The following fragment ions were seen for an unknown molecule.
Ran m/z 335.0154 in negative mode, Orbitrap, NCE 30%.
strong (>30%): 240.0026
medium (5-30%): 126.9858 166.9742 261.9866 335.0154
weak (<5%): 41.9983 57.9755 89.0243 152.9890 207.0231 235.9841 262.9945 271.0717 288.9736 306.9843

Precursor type [M-H]-; M(neutral) = 335.0154 + 1.0073 = 336.0227 Da.
Considering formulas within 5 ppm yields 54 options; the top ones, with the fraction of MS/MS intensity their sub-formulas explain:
C8H15Cl2FN4O3S +0.2 ppm, 98%
C11H10F2N2O6S -0.3 ppm, 97%
C7H15ClFN4O4PS +0.8 ppm, 98%
C9H13ClN6O2S2 -0.9 ppm, 99%
C14H12N2O4S2 -3.5 ppm, 100%
Parsimony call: C14H12N2O4S2 (-3.5 ppm, RDBE 10) beats C9H13ClN6O2S2, which covers the fragments equally but needs more heteroatom kinds.
Peak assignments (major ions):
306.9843 C12H7N2O4S2-, loss of ethylene (C2H4)
288.9736 C12H5N2O3S2-, loss of ethanol (C2H6O)
262.9945 C11H7N2O2S2-, loss of C3H4O2
261.9866 C11H6N2O2S2-, loss of C3H5O2
240.0026 C9H8N2O2S2-, loss of C5H3O2
166.9742 C6H3N2S2-, loss of C8H8O4
Formula C14H12N2O4S2 - structure CCOC(=O)c1sc(NC(=O)c2ccco2)c(SC#N)c1C.
